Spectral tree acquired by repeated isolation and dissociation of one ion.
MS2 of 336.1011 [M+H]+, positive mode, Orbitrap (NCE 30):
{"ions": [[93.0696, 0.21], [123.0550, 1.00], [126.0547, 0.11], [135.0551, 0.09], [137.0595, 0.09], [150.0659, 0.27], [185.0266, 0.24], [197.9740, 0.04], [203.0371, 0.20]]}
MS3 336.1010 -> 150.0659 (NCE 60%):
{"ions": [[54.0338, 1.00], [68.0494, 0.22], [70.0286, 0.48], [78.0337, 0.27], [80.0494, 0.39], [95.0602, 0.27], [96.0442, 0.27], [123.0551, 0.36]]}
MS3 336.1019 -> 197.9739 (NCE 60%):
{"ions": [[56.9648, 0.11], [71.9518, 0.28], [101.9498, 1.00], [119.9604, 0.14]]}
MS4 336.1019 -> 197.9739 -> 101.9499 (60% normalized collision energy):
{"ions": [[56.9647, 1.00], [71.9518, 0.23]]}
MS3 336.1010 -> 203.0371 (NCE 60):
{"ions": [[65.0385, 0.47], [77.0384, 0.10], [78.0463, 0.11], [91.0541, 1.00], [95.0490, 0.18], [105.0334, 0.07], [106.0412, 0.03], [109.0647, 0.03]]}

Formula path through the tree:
C15H18N3O4S+ -(C8H10O3S)-> C7H8N3O+
1. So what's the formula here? C15H17N3O4S
2. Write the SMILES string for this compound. COc1ccc(C)cc1S(=O)(=O)N1CCc2nc[nH]c(=O)c2C1
